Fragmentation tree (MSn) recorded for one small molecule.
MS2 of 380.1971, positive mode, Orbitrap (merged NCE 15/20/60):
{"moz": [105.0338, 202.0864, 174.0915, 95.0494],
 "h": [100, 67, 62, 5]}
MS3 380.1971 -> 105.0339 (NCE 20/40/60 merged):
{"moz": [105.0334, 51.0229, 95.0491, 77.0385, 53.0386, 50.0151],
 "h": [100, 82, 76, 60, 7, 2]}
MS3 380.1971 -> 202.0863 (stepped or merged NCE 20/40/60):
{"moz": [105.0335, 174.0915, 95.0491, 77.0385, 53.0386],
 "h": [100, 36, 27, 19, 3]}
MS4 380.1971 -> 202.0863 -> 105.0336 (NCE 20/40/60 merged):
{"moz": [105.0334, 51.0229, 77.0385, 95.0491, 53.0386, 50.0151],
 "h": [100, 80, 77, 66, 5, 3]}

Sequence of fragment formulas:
C22H26N3O3+ -(C15H21N3O2)-> C7H5O+
C22H26N3O3+ -(C10H14N2O)-> C12H12NO2+ -(C5H7NO)-> C7H5O+
Q: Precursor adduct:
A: [M+H]+
Q: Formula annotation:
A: C22H25N3O3
Q: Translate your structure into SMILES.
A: CN(C)C(=O)Cc1ccc(NC(=O)C2CCCN2C(=O)c2ccccc2)cc1
